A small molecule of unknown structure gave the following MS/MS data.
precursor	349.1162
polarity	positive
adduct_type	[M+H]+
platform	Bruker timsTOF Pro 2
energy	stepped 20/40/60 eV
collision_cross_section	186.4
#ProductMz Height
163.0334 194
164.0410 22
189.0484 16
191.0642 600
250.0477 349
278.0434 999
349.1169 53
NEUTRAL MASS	348.1079
PRECURSOR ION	C16H21N4OS2+
FRAGMENTS	278.0434 C12H12N3OS2+; 250.0477 C11H12N3S2+; 191.0642 C10H11N2S+
FORMULA	C16H20N4OS2
RDBE	9
GROUPS	amide; aniline nitrogen; thioether; thiophene; pyrimidine
SMILES	Nc1nc(SCC(=O)NCC2CC2)nc2sc3c(c12)CCCC3
